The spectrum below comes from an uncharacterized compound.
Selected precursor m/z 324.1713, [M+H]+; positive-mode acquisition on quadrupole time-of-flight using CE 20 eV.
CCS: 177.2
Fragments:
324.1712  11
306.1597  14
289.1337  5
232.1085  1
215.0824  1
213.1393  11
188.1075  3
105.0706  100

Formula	C19H21N3O2
Smiles	c1(NC(=O)C2CCC(=O)N2)ccccc1NCc1ccccc1C
